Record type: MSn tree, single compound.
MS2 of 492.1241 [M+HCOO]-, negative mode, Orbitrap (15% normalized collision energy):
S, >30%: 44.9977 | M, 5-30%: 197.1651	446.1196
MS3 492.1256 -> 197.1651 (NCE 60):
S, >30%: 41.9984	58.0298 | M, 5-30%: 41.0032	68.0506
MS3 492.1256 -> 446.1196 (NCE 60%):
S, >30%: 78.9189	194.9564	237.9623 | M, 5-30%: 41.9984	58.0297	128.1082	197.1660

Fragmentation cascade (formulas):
C21H27BrN5O4- -(C10H6BrN3O3)-> C11H21N2O-
C21H27BrN5O4- -(CH2O2)-> C20H25BrN5O2-
Molecular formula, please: C20H26BrN5O2. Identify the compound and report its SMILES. c1c(Br)ccc(C(=O)N2CCCC(C(=O)NC(C)CCC)C2)c1-n1cncn1.
